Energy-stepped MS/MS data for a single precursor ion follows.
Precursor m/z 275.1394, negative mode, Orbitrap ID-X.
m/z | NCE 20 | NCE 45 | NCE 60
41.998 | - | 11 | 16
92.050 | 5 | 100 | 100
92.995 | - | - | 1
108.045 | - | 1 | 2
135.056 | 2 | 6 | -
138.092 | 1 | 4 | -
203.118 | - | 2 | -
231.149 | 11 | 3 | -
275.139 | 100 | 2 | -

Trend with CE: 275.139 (C15H19N2O3-) dominant early, 92.050 (C6H6N-) dominant late.
Question: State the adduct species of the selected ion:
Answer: [M-H]-
Question: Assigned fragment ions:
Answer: 231.149 C14H19N2O-, 92.050 C6H6N-, 41.998 CNO-
Question: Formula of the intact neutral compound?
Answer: C15H20N2O3
Question: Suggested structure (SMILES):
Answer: C1CC(CCC(=O)O)CCN1C(=O)c1ccnc(C)c1
